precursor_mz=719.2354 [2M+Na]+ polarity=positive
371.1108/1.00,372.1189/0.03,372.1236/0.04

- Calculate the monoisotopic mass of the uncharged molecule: 348.1222
- Top-ranked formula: C19H16N4O3
- Calc. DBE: 14
- MS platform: Bruker timsTOF Pro 2
- Which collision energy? 40 eV
- CCS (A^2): 247.9
